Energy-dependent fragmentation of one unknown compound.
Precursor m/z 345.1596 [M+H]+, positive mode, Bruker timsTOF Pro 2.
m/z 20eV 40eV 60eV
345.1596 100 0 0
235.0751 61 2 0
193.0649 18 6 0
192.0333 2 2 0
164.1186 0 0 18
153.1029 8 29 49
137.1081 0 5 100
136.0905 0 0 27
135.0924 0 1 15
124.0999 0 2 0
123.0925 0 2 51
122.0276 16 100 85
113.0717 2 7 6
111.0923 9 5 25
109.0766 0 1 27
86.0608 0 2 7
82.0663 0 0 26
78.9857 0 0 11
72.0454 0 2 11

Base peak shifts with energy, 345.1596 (C14H25N4O4S+) first, then 137.1081 (C8H13N2+) at the top of the ramp.
Annotated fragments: 235.0751 C8H15N2O4S+; 164.1186 C9H14N3+; 153.1029 C8H13N2O+; 137.1081 C8H13N2+; 135.0924 C8H11N2+; 123.0925 C7H11N2+; 122.0276 C3H8NO2S+; 111.0923 C6H11N2+
Formula: C14H24N4O4S
Q: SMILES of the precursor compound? Cc1nn(C)c(C)c1C1COCCN1C(=O)CN(C)S(C)(=O)=O
